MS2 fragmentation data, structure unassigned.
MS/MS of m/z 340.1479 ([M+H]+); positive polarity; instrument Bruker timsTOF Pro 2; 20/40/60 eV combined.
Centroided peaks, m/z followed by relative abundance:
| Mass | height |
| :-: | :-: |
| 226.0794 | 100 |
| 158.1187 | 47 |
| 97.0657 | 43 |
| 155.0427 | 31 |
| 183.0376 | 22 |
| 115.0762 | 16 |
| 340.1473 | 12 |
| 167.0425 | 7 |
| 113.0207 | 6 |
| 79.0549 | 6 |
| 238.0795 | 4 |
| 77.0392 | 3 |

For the [M+H]+ case the neutral comes to 340.1479 - 1.0073 = 339.1406 Da.
Formula: C16H19F2N3O3, +3.5 ppm, RDBE 8 (one of 48 candidates at 10 ppm).
Interpreting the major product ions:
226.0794 C10H10F2N3O+, loss of C6H10O2
183.0376 C8H5F2N2O+, loss of C8H15NO2
167.0425 C8H5F2N2+, loss of C8H15NO3
158.1187 C8H16NO2+, loss of C8H4F2N2O
155.0427 C7H5F2N2+, loss of C9H15NO3
115.0762 C6H11O2+, loss of C10H9F2N3O
97.0657 C6H9O+, loss of C10H11F2N3O2
Fragment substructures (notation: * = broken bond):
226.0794 *N(C)Cc1nc(-c2ccc(F)c(F)c2)no1
183.0376 *c1nc(-c2ccc(F)c(F)c2)no1
158.1187 *CN(C)C1(CO)CCOCC1
115.0762 *C1(CO)CCOCC1
Conclusion: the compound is CN(Cc1nc(-c2ccc(F)c(F)c2)no1)C1(CO)CCOCC1, formula C16H19F2N3O3.
